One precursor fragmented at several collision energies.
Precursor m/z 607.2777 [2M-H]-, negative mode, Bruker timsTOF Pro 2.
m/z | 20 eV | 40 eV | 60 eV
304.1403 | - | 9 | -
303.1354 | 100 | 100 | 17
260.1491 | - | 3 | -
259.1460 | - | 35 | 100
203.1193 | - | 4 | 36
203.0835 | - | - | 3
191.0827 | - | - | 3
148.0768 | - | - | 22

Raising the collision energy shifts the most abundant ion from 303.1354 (C16H19N2O4-) to 259.1460 (C15H19N2O2-).
formula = C16H20N2O4
smiles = CCC(=O)Nc1cccc(C(=O)N2CC(C)C(C(=O)O)C2)c1
name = rac-(3R,4R)-4-methyl-1-(3-propanamidobenzoyl)pyrrolidine-3-carboxylic acid
